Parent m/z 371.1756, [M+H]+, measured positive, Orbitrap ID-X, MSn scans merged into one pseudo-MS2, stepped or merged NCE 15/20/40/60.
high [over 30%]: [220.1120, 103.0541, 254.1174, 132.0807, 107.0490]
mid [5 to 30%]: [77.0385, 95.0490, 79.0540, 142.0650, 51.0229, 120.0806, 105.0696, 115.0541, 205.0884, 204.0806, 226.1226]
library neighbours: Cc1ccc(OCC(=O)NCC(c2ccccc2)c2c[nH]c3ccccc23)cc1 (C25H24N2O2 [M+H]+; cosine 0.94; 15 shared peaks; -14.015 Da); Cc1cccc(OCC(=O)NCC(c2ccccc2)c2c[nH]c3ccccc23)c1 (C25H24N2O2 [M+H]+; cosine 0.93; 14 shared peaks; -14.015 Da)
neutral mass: 370.1681
formula: C24H22N2O2
diagnostic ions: 77.0385 = phenyl
groups: amide, benzene ring, indole
smiles: O=C(COc1ccccc1)NCC(c1ccccc1)c1c[nH]c2ccccc12
name: N-[2-(1H-indol-3-yl)-2-phenylethyl]-2-phenoxyacetamide
